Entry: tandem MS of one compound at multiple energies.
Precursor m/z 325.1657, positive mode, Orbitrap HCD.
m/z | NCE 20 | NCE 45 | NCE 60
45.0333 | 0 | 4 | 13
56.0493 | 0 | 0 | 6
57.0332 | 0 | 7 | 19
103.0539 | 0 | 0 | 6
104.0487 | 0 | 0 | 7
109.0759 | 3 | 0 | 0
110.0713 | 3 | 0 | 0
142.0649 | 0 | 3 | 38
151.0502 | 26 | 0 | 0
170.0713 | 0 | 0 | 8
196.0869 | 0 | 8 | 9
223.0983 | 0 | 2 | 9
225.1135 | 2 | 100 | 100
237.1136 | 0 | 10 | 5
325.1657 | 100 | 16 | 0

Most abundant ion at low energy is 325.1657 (C18H21N4O2+); at high energy it is 225.1135 (C13H13N4+).
- Adduct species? [M+H]+
- For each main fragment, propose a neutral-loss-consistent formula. 237.1136 C14H13N4+, 225.1135 C13H13N4+, 57.0332 C3H5O+, 45.0333 C2H5O+
- Which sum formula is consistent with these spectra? C18H20N4O2
- Enter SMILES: CN(CC1COCCO1)c1cc(-c2ccccc2)nc2ccnn12
